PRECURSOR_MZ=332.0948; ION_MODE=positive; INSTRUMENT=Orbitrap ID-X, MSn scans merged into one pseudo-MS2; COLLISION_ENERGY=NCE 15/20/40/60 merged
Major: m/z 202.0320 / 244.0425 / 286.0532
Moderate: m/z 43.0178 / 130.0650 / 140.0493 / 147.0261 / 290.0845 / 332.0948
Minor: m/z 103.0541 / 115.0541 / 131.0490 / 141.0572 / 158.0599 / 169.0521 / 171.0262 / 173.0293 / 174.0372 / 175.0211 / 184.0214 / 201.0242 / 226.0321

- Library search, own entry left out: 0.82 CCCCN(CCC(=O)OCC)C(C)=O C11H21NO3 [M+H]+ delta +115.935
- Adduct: [M+H]+
- Formulas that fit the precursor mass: C17H17NO4S (-0.9 ppm), C11H18N5O3PS (+2.2 ppm), C10H11F6N5O (+2.2 ppm), C10H17N7O2S2 (-3.0 ppm), C7H19Cl2N9S (+4.2 ppm); 35 CHNOPSFCl formulas within 5 ppm
- Proposed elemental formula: C17H17NO4S
- Annotated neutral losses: C2H6O (ethanol) to 286.0532
- SMILES: CCOC(=O)c1c(NC(C)=O)sc(C(C)=O)c1-c1ccccc1
